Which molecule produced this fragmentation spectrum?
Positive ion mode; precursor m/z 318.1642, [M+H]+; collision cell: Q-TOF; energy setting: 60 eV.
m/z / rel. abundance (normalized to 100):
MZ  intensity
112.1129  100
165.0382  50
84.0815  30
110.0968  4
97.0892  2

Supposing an [M+H]+ ion, M works out to 318.1642 - 1.0073 = 317.1569 Da.
A 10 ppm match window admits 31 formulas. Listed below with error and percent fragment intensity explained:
C12H18F3N7 -2.1 ppm, 100%
C17H23N3OS +2.3 ppm, 100%
C13H23N3O6 -5.6 ppm, 100%
Equal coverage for C17H23N3OS and C12H18F3N7 in the MS/MS; the formula we report is C17H23N3OS (+2.3 ppm, RDBE 8).
Consistent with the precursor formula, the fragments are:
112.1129 C7H14N+, loss of C10H10N2OS
110.0968 C7H12N+, loss of C10H12N2OS
84.0815 C5H10N+, loss of C12H14N2OS
Suggested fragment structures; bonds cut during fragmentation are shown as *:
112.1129 *CN(CC)CC1CC1
110.0968 *CN(CC)CC1CC1
The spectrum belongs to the C17H23N3OS compound CCN(Cc1nnc(-c2cc3c(s2)CCCC3)o1)CC1CC1.
